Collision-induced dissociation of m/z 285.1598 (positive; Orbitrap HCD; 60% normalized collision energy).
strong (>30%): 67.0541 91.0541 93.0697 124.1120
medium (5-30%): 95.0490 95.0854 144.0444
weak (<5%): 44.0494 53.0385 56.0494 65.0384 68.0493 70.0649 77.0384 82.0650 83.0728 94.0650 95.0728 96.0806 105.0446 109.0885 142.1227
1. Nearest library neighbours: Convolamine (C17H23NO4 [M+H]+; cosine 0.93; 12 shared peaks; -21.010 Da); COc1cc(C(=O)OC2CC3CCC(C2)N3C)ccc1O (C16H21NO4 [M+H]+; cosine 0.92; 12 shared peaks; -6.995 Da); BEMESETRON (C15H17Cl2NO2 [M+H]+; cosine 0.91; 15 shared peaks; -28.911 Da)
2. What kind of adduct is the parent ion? [M+H]+
3. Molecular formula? C17H20N2O2
4. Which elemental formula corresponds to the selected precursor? C17H21N2O2+
5. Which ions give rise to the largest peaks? 124.1120 C8H14N+; 95.0490 C6H7O+; 93.0697 C7H9+; 91.0541 C7H7+; 67.0541 C5H7+
6. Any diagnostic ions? 77.0384 = phenyl
7. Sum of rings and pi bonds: 9
8. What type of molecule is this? Indolecarboxylic acids and derivatives
9. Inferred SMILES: CN1C2CCC1CC(OC(=O)c1c[nH]c3ccccc13)C2
10. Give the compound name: tropisetron
